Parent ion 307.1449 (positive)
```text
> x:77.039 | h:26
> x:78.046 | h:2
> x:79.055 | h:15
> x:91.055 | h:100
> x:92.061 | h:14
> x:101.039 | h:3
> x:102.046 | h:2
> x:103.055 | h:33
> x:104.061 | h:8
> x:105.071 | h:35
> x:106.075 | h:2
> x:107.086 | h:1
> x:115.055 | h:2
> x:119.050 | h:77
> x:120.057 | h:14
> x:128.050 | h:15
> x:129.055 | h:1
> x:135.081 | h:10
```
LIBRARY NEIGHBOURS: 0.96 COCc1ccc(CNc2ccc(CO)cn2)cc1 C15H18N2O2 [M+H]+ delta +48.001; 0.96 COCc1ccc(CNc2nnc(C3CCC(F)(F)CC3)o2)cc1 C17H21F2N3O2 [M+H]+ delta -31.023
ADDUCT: [M+H]+
FORMULA: C19H18N2O2
PRECURSOR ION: C19H19N2O2+
FRAGMENTS: 119.050 C8H7O+, 105.071 C8H9+, 103.055 C8H7+, 91.055 C7H7+, 77.039 C6H5+
SMILES: COCc1ccc(CNC(=O)c2nccc3ccccc23)cc1
INSTRUMENT: Bruker timsTOF Pro 2
COLLISION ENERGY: 60 eV
CCS: 177.2
